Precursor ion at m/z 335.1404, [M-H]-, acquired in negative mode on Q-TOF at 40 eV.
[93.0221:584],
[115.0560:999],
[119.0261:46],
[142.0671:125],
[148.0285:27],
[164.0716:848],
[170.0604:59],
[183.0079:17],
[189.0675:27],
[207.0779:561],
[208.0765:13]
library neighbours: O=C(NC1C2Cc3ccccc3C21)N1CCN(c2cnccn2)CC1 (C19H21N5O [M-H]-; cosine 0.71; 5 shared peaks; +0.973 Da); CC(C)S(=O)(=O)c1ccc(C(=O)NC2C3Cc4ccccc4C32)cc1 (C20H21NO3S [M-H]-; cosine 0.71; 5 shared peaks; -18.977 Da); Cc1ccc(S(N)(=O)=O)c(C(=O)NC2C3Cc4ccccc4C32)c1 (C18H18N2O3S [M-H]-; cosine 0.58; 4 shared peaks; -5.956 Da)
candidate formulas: C20H20N2O3 (+0.8 ppm), C13H20N8OS (-1.2 ppm), C8H20F4N8S (+2.7 ppm); 53 CHNOPSFCl formulas within 10 ppm
formula: C20H20N2O3
fragments: 207.0779 C10H11N2O3-, 164.0716 C9H10NO2-, 142.0671 C10H8N-, 115.0560 C9H7-, 93.0221 C5H3NO-
groups: amide; benzene ring; pyridine
smiles: O=C(NC1C2Cc3ccccc3C21)c1ccnc(OC2CCOC2)c1
